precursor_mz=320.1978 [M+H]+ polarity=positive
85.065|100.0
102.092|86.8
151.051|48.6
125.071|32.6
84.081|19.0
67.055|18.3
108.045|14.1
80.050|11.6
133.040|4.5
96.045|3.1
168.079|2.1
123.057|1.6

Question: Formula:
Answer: C17H25N3O3
Question: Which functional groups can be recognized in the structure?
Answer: urea, pyridine
Question: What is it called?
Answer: 1-{[2-(cyclopentyloxy)pyridin-4-yl]methyl}-3-[(oxolan-2-yl)methyl]urea
Question: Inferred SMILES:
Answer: O=C(NCc1ccnc(OC2CCCC2)c1)NCC1CCCO1
Question: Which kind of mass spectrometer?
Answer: Bruker timsTOF Pro 2
Question: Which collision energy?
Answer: 40 eV
Question: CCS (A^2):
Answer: 183.2
